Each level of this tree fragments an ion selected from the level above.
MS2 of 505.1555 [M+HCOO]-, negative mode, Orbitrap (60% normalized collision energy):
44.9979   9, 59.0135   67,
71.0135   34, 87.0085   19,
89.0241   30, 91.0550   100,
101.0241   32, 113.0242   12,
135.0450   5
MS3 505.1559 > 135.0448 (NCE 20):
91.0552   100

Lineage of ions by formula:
C21H29O14- -(C13H22O12)-> C8H7O2-
Q: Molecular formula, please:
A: C20H28O12
Q: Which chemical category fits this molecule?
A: Carbohydrates and carbohydrate conjugates
Q: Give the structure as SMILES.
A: O=C(Cc1ccccc1)OCC1OC(OC2OC(CO)C(O)C(O)C2O)C(O)C(O)C1O
